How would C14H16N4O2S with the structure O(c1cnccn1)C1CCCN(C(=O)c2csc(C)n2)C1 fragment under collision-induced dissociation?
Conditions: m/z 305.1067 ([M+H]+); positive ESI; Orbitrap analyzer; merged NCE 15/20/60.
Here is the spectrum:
above 30% of base peak: 144.0110	209.0743 [C10H13N2OS+] | 5-30%: 126.0008 [C5H4NOS+]	155.0272 [C6H7N2OS+] | below 5%: 56.9791	126.0116	305.1061 [C14H17N4O2S+]
